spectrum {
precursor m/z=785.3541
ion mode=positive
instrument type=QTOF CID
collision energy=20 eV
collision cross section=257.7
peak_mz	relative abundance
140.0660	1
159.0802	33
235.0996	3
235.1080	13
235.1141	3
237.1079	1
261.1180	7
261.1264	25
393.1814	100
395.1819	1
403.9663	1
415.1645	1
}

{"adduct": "[2M+H]+", "formula": "C23H24N2O4", "groups": "amide, lactam, benzene ring, furan", "smiles": "Cc1c(C(C)NC(=O)COc2ccc(N3CCCC3=O)cc2)oc2ccccc12"}
